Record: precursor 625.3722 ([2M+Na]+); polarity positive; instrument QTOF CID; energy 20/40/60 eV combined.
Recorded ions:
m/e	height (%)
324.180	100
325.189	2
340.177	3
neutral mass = 301.1903
formula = C16H23N5O
fragments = 324.180 C16H23N5NaO+
